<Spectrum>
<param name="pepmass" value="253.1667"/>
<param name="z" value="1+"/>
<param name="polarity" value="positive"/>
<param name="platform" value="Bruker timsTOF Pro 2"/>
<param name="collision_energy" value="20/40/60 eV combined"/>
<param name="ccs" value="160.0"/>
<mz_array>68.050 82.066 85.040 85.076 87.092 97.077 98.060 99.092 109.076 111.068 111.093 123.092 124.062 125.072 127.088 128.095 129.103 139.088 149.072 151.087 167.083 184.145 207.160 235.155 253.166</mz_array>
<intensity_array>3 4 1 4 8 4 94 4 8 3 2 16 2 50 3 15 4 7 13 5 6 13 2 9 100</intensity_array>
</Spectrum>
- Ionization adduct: [M+H]+
- Top-ranked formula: C12H20N4O2
- Top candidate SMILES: Cc1nn(C)c(C)c1OCC(=O)N1CCC(N)C1
